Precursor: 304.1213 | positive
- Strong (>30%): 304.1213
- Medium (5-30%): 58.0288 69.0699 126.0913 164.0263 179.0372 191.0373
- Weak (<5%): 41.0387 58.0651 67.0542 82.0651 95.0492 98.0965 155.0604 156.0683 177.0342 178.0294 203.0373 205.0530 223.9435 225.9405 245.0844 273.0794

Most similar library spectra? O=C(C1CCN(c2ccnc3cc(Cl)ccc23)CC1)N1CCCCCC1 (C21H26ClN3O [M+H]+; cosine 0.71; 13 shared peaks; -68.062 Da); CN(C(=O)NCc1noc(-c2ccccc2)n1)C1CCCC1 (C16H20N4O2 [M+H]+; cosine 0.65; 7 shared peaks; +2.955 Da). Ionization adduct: [M+H]+. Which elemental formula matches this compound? C16H18ClN3O. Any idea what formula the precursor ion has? C16H19ClN3O+. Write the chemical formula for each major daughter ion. 245.0844 C14H14ClN2+; 191.0373 C10H8ClN2+; 179.0372 C9H8ClN2+; 164.0263 C9H7ClN+; 126.0913 C7H12NO+; 69.0699 C5H9+; 67.0542 C5H7+; 58.0288 C2H4NO+. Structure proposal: N(C)C(=O)C1CCN(c2ccnc3c(Cl)cccc23)CC1. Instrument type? Orbitrap ID-X. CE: NCE 20/60 merged.
